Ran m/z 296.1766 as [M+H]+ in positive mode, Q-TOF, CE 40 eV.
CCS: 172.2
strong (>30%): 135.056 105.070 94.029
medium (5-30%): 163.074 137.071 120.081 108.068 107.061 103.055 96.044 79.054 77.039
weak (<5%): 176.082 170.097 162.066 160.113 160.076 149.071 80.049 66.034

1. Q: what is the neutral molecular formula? C18H21N3O
2. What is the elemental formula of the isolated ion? C18H22N3O+
3. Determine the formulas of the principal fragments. 137.071 C7H9N2O+, 135.056 C7H7N2O+, 108.068 C6H8N2+, 107.061 C6H7N2+, 105.070 C8H9+, 103.055 C8H7+, 94.029 C5H4NO+, 79.054 C6H7+
4. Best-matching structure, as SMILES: N(Cc1cccc(C)c1)(C(=O)c1cnc(C)nc1C)C1CC1
